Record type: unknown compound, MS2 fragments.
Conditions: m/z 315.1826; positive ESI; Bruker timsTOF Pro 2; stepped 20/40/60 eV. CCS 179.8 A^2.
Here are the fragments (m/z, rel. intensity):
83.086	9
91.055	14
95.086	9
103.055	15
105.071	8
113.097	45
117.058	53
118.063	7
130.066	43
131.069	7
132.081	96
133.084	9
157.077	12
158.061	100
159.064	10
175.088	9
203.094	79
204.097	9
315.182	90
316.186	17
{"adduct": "[M+H]+", "neutral_mass": "314.1743", "precursor_ion": "C17H23N4O2+", "fragments": "203.094 C10H11N4O+, 113.097 C7H13O+, 95.086 C7H11+, 91.055 C7H7+, 83.086 C6H11+", "formula": "C17H22N4O2", "rdbe": "9", "groups": "amide, benzene ring", "smiles": "CCCC1(NC(=O)c2cn(-c3ccc(C)cc3)nn2)CCOC1"}
